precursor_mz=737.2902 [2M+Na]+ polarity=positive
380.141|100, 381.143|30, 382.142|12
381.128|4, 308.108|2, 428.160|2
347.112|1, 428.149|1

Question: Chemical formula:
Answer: C19H23N3O2S
Question: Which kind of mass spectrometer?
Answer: Bruker timsTOF Pro 2
Question: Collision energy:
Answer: 40 eV
Question: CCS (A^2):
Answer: 264.0
